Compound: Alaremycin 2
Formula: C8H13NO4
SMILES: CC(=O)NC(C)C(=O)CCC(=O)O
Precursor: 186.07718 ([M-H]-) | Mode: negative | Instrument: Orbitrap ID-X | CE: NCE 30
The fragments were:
major, 30-100%: 58.02944 [C2H4NO-], 100.07655 [C5H10NO-], 142.08717 [C7H12NO2-] | moderate, 5-30%: 41.99818 [CNO-], 83.04995 [C5H7O-], 86.06084 [C4H8NO-], 98.06086 [C5H8NO-], 113.04800 [C5H7NO2-], 124.07658 [C7H10NO-], 126.05590 [C6H8NO2-], 144.06648 [C6H10NO3-], 186.07697 [C8H12NO4-]
